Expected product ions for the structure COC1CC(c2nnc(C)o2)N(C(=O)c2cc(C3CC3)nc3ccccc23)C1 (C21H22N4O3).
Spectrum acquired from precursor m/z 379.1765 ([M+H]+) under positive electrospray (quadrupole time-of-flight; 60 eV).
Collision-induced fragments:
INTENSE [30-100%]: 167.0737 [C12H9N+],168.0812 [C12H10N+],169.0890 [C12H11N+],235.1234 [C16H15N2+]
MODERATE [5-30%]: 193.0778 [C13H9N2+],195.0928 [C13H11N2+],209.1075 [C14H13N2+],211.0870 [C13H11N2O+]
